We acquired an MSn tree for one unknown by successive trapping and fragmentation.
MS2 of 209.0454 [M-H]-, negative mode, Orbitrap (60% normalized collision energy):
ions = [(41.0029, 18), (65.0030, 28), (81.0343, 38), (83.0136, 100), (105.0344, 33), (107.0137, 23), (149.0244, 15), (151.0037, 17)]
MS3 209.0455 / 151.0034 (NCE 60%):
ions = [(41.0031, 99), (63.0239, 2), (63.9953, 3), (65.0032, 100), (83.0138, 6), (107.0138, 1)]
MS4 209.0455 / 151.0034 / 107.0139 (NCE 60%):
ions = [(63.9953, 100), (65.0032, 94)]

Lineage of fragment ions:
C10H9O5-, minus C3H6O gives C7H3O4-, minus CO2 gives C6H3O2-
Formula	C10H10O5
Class	Organic oxygen compounds > Organooxygen compounds > Carbonyl compounds
Smiles	CC(=O)c1c(O)cc(O)c(C(C)=O)c1O
Name	2,4-Diacetylphloroglucinol
